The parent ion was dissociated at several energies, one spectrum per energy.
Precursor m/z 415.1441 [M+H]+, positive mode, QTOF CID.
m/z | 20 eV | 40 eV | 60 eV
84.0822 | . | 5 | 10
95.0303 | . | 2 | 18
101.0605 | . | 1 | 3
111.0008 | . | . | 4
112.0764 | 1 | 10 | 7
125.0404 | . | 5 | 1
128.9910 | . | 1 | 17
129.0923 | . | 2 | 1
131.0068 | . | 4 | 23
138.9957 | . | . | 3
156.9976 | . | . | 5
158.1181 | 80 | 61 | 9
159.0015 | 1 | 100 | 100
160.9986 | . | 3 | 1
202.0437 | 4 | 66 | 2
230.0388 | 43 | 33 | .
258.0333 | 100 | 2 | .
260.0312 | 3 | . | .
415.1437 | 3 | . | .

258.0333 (C11H10ClFNO3+) dominates at low energy and 159.0015 (C7H5ClFO+) at high energy.
Major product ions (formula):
258.0333 C11H10ClFNO3+, 230.0388 C10H10ClFNO2+, 202.0437 C9H10ClFNO+, 159.0015 C7H5ClFO+, 158.1181 C8H16NO2+, 131.0068 C6H5ClF+, 128.9910 C6H3ClF+, 112.0764 C6H10NO+
Suggest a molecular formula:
C19H24ClFN2O5
Enter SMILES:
CCOC(=O)C1CCCN(C(=O)CN(C)C(=O)COc2ccc(F)cc2Cl)C1
